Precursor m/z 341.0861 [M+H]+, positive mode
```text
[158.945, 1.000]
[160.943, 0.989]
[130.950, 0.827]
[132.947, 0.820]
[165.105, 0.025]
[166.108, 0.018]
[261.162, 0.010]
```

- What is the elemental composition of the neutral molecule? C15H21BrN2O2
- Calculated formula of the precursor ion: C15H22BrN2O2+
- Assign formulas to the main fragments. 158.945 C5H4BrO+; 130.950 C4H4Br+
- Please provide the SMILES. O=C(C1CCCC1)N1CCC(NCc2ccc(Br)o2)C1
- Which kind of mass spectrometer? Bruker timsTOF Pro 2
- Collision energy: 40 eV
- Collision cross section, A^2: 170.9
